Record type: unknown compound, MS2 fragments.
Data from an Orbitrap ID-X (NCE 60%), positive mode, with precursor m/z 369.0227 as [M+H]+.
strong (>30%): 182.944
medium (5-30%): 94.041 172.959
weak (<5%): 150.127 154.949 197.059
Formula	C18H13BrN2O2
Groups	amide, benzene ring, aryl bromide
Smiles	O=C(c1ccc(Br)cc1)N1CCc2cc(-c3ccno3)ccc21
Name	1-(4-BROMOBENZOYL)-5-(1,2-OXAZOL-5-YL)-2,3-DIHYDRO-1H-INDOLE
